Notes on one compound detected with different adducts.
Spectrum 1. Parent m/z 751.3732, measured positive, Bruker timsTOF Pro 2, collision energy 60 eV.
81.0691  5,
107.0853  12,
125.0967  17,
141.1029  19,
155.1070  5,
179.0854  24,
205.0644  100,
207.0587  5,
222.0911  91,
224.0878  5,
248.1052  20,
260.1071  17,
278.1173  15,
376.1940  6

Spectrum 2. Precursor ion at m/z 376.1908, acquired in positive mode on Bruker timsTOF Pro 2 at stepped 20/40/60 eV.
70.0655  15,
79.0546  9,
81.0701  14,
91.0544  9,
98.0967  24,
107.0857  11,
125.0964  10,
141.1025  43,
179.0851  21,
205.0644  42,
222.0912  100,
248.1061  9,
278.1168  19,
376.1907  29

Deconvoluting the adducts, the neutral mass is 375.1830 from 751.3732 as [2M+H]+, 375.1835 from 376.1908 as [M+H]+.
Formula	C16H29N3O5S
Fragments	from the [M+H]+ precursor, 278.1168 C10H20N3O4S+; 205.0644 C7H13N2O3S+; 179.0851 C6H15N2O2S+; 141.1025 C7H13N2O+; 98.0967 C6H12N+
Smiles	CCNS(=O)(=O)C1CCN(C(=O)NC2CCOC3(CCOCC3)C2)C1
Name	N-{1,9-dioxaspiro[5.5]undecan-4-yl}-3-(ethylsulfamoyl)pyrrolidine-1-carboxamide
